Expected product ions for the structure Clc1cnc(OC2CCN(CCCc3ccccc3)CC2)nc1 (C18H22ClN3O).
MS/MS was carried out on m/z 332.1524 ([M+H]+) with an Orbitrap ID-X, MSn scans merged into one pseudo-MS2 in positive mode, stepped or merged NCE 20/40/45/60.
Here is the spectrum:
intense, 30-100%: 44.0494 [C2H6N+]; 65.0385 [C5H5+]; 91.0541 [C7H7+]; 98.0963 [C6H12N+]; 202.1589 [C14H20N+]; 332.1522 [C18H23ClN3O+]. moderate, 5-30%: 55.0541 [C4H7+]; 70.0650 [C4H8N+].
